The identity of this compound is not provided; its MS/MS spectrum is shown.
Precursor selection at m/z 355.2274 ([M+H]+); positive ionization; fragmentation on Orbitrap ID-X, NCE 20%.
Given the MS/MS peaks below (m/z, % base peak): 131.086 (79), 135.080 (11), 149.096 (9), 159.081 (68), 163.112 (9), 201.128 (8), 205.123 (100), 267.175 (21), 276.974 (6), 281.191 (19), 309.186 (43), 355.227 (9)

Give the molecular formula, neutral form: C23H30O3
Assigned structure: CCOC(=O)C=C(C)C=CC=C(C)C=Cc1c(C)cc(OC)c(C)c1C
Q: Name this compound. etretinate
